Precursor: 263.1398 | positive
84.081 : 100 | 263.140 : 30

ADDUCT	[M+H]+
NEUTRAL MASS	262.1317
CANDIDATE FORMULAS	C14H18N2O3 (+3.0 ppm), C12H23O4P (-3.3 ppm), C13H23ClO3 (-4.0 ppm), C8H19N6O2P (+6.9 ppm), C11H22N2O3S (-9.9 ppm); 14 CHNOPSFCl formulas within 10 ppm
FORMULA	C14H18N2O3
SMILES	COC(=O)c1ccc(NC(=O)CN2CCCC2)cc1
INSTRUMENT	Bruker timsTOF Pro 2
COLLISION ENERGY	20 eV
CCS	168.6
